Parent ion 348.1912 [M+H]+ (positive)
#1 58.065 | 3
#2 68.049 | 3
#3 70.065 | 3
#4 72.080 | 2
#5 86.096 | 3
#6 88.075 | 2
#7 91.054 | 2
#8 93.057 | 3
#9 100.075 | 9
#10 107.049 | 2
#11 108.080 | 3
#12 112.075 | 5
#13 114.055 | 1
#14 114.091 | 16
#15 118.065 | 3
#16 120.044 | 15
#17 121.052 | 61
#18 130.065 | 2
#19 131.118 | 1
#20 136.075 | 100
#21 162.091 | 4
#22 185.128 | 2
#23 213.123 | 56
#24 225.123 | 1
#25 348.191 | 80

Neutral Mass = 347.1845
Formula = C18H25N3O4
Fragments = 213.123 C10H17N2O3+; 136.075 C8H10NO+; 121.052 C7H7NO+
Diagnostic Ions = 100.075 = methylene-morpholinium; 70.065 = pyrrolinium (proline/pyrrolidine immonium)
Rdbe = 8
Smiles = COc1ccccc1N1CC(C(=O)NCC2CN(C)CCO2)CC1=O
Instrument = Orbitrap ID-X
Collision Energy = stepped or merged NCE 20/30/60
